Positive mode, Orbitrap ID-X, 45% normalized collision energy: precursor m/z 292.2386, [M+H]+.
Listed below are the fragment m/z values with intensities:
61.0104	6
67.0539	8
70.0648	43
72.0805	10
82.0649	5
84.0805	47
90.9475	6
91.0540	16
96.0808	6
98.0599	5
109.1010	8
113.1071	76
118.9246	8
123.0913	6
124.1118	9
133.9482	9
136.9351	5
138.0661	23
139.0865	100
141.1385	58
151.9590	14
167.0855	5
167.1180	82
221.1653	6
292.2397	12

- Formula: C17H29N3O
- Groups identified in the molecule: tertiary amine; urea; pyrrolidine
- Tentative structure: O=C(NCC12CCC(CC1)C2)N1CCC(N2CCCC2)C1
